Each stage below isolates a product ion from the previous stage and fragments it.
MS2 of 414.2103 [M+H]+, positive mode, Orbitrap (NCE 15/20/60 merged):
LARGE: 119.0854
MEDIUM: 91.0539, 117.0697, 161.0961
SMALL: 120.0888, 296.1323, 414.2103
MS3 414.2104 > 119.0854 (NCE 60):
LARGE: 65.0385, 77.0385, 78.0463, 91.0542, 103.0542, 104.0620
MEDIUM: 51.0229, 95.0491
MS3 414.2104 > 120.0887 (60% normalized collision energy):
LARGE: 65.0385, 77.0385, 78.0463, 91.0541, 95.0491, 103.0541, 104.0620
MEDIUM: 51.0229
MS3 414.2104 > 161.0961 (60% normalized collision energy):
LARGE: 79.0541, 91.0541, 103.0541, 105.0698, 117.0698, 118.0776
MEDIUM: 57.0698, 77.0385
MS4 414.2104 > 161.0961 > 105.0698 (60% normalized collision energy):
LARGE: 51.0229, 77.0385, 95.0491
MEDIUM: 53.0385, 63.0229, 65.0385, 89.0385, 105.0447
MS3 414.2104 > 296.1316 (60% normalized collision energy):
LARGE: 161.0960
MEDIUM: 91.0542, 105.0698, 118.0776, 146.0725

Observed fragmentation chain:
C24H32NO3S+ -(C15H21NO3S)-> C9H11+
C24H32NO3S+ -(C13H19NO2S)-> C11H13O+ -(C3H4O)-> C8H9+
C24H32NO3S+ -(C9H10)-> C15H22NO3S+
- State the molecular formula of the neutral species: C24H31NO3S
- Write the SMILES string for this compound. CCc1ccc(CN(C(=O)c2ccc(C(C)(C)C)cc2)C2CCS(=O)(=O)C2)cc1
